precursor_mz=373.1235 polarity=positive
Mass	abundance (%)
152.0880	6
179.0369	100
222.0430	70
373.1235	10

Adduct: [M+H]+
Neutral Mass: 372.1165
Formula: C16H19ClF2N4O2
Precursor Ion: C16H20ClF2N4O2+
Fragments: 222.0430 C10H9ClN3O+; 179.0369 C9H8ClN2+; 152.0880 C6H12F2NO+
Smiles: Cn1c(CNC(=O)N2CCC(F)(F)C(CO)C2)nc2cccc(Cl)c21
Instrument: Orbitrap ID-X
Collision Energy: NCE 15/20/30/60 merged
